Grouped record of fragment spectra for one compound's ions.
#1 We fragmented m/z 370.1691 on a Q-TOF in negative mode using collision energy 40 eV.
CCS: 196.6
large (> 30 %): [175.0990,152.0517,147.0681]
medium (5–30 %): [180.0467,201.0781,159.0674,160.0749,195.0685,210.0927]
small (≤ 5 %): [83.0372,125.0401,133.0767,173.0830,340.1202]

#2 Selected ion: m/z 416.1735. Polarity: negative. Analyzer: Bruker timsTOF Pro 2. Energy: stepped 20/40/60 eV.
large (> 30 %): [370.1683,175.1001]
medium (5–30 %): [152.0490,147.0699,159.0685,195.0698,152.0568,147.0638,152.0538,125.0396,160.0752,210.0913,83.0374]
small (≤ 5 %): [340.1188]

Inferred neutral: 371.1764 from 370.1691 as [M-H]-, 371.1753 from 416.1735 as [M+HCOO]-
What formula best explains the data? C19H22FN5O2. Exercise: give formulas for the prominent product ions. from the [M+HCOO]- precursor, 370.1683 C19H21FN5O2-; 160.0752 C10H10NO-. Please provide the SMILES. COc1ccc(C(C)NC(=O)CCc2c(C)nc3ncnn3c2C)cc1F.
